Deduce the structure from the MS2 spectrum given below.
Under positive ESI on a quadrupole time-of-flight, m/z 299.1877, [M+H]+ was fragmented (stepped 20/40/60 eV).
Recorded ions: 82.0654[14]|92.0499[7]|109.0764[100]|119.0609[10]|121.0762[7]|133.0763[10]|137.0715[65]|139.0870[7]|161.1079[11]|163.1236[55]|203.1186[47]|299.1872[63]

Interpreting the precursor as [M+H]+ gives M = 299.1877 - 1.0073, i.e. 298.1804 Da.
Mass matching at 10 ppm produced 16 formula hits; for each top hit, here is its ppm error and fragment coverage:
C14H23FN4O2 -0.3 ppm, 86%
C15H27N2O2P -2.0 ppm, 86%
C16H27ClN2O -2.6 ppm, 77%
C17H22N4O +3.6 ppm, 100%
C14H26N4OS -7.7 ppm, 86%
We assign C17H22N4O, which fits the MS/MS peaks best (+3.6 ppm; RDBE = 9).
My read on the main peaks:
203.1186 C12H15N2O+, loss of C5H8N2
163.1236 C10H15N2+, loss of C7H8N2O
161.1079 C10H13N2+, loss of C7H10N2O
139.0870 C7H11N2O+, loss of C10H12N2
137.0715 C7H9N2O+, loss of C10H14N2
133.0763 C8H9N2+, loss of C9H14N2O
119.0609 C7H7N2+, loss of C10H16N2O
109.0764 C6H9N2+, loss of C11H14N2O
92.0499 C6H6N+, loss of C11H17N3O
Substructure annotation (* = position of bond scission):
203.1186 *CC(=O)Nc1ccccc1N1CCCC1
163.1236 *Nc1ccccc1N1CCCC1
161.1079 *Nc1ccccc1N1CCCC1
139.0870 *C(=O)Cn1nc(C)cc1C
Confirmed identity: 2-(3,5-dimethyl-1H-pyrazol-1-yl)-N-[2-(pyrrolidin-1-yl)phenyl]acetamide, C17H22N4O, Cc1cc(C)n(CC(=O)Nc2ccccc2N2CCCC2)n1
